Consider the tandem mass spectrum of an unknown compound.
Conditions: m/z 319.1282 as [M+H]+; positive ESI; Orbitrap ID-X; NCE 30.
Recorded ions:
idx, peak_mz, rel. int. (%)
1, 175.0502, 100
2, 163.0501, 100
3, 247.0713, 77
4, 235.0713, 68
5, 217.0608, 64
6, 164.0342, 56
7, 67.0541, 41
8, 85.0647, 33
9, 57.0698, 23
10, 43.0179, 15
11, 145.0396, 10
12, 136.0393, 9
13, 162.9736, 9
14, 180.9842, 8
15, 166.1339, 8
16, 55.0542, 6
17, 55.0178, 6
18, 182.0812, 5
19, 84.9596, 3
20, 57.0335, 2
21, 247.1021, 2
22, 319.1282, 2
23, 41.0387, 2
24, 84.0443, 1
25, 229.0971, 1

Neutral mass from [M+H]+: 319.1282 - 1.0073 = 318.1209 Da.
Of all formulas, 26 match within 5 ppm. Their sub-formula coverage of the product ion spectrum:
C10H19N6O4P +1.2 ppm, 80%
C14H20F2N2O2S -1.4 ppm, 79%
C16H18N2O5 -2.0 ppm, 95%
C9H15FN8O4 +2.8 ppm, 80%
C7H17F3N8OS +3.5 ppm, 64%
C16H18N2O5 explains the most fragment signal, so it is taken as the formula (-2.0 ppm, 9 rings plus double bonds).
Going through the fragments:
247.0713 C12H11N2O4+, loss of C4H8O
235.0713 C11H11N2O4+, loss of C5H8O
217.0608 C11H9N2O3+, loss of C5H10O2
175.0502 C9H7N2O2+, loss of C7H12O3
163.0501 C8H7N2O2+, loss of C8H12O3
Fragmentation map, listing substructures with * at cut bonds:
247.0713 *C(*)N(CCC(=O)O)C(=O)c1nccc2occc12
235.0713 *N(CCC(=O)O)C(=O)c1nccc2occc12
217.0608 *C(=O)CCN(*)C(=O)c1nccc2occc12
175.0502 *CN(*)C(=O)c1nccc2occc12
Verdict: O=C(O)CCN(C(=O)c1nccc2occc12)C1CCOCC1 (formula C16H18N2O5).
